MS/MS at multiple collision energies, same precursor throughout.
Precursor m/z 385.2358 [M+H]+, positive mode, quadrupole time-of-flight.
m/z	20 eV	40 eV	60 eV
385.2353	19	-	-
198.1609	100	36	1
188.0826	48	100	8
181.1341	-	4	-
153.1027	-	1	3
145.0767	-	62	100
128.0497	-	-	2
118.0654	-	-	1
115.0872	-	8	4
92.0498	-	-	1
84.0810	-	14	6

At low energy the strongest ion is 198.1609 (C10H20N3O+), but at high energy 145.0767 (C9H9N2+) outgrows it.
- Composition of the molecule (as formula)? C20H28N6O2
- Structural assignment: CCN1CCN(C2CCN(C(=O)NCc3nc4ccccc4n3C)CC2)C1=O
